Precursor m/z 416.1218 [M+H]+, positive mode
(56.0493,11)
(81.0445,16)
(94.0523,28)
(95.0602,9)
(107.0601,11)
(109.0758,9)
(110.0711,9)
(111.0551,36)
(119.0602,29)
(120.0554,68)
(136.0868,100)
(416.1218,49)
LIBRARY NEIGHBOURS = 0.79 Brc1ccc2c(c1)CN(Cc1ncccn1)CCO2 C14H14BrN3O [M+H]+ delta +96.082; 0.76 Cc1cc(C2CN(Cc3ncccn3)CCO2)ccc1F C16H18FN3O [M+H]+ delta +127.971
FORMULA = C21H16F3N3O3
PRECURSOR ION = C21H17F3N3O3+
FRAGMENTS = 136.0868 C7H10N3+; 120.0554 C6H6N3+; 119.0602 C7H7N2+; 107.0601 C6H7N2+; 95.0602 C5H7N2+; 94.0523 C5H6N2+; 81.0445 C4H5N2+; 56.0493 C3H6N+
CLASS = Organoheterocyclic compounds / Benzoxazepines
SMILES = O=C1c2cc(-c3ccc(OC(F)(F)F)cc3)ccc2OCCN1Cc1ncccn1
NAME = Eleclazine
INSTRUMENT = Orbitrap ID-X
COLLISION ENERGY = stepped or merged NCE 20/45/60
